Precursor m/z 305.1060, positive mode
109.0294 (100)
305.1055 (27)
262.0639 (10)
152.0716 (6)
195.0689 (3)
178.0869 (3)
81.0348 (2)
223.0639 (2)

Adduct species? [M+H]+. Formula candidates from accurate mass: C7H19ClFN6O2P (+2.5 ppm), C16H17ClN2O2 (+2.9 ppm), C14H13F5N2 (-3.8 ppm); 52 CHNOPSFCl formulas within 10 ppm. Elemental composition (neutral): C16H17ClN2O2. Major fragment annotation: 262.0639 C14H13ClNO2+; 195.0689 C10H12ClN2+; 152.0716 C8H10NO2+; 109.0294 C6H5O2+. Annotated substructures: amide, aniline nitrogen, benzene ring, piperazine, furan, aryl chloride. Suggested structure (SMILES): Cc1ccoc1C(=O)N1CCN(c2cccc(Cl)c2)CC1. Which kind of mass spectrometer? Bruker timsTOF Pro 2. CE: 20/40/60 eV combined. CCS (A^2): 174.7.
